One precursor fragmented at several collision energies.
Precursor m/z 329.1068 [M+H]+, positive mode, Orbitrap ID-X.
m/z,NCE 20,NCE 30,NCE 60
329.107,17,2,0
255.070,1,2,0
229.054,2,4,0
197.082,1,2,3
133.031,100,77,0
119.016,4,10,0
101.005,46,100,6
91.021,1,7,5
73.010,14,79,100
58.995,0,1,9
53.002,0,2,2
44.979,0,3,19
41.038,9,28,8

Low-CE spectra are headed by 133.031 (C5H9O2S+); high-CE spectra are headed by 73.010 (C3H5S+).
1. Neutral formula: C16H16N4O2S
2. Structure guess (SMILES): n1c(SC(C)CC(=O)OC)ccc2nnc(-c3ccccc3)n12
